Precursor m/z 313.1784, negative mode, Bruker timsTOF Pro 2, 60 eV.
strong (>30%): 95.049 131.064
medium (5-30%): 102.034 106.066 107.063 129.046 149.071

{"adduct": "[M-H]-", "formula": "C16H22N6O", "groups": "amide, tertiary amine, aniline nitrogen, benzene ring, piperazine", "smiles": "CNc1ccccc1C(=O)N1CCN(Cc2n[nH]c(C)n2)CC1"}
